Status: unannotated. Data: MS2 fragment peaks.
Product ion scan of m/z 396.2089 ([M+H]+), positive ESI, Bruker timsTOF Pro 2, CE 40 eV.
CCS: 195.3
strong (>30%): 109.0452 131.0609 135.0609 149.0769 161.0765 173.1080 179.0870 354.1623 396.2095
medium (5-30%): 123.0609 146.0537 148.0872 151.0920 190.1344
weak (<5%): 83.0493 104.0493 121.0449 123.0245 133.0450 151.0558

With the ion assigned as [M+H]+, the free molecule has mass 396.2089 - 1.0073 = 395.2016.
Elemental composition C23H26FN3O2 (+1.8 ppm, RDBE 12), picked from 64 formulas within 10 ppm.
Explained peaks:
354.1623 C20H21FN3O2+, loss of propene (C3H6)
179.0870 C11H12FO+, loss of C12H15N3O
161.0765 C11H10F+, loss of C12H17N3O2
149.0769 C10H10F+, loss of C13H17N3O2
148.0872 C8H10N3+, loss of C15H17FO2
135.0609 C9H8F+, loss of C14H19N3O2
131.0609 C8H7N2+, loss of C15H20FNO2
123.0609 C8H8F+, loss of C15H19N3O2
109.0452 C7H6F+, loss of C16H21N3O2; fluorobenzyl
Identification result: 4-(3-fluorophenyl)-N-{[1-(propan-2-yl)-1H-1,3-benzodiazol-2-yl]methyl}oxane-4-carboxamide (C23H26FN3O2) with SMILES c1ccc2c(c1)nc(CNC(=O)C1(c3cccc(F)c3)CCOCC1)n2C(C)C.
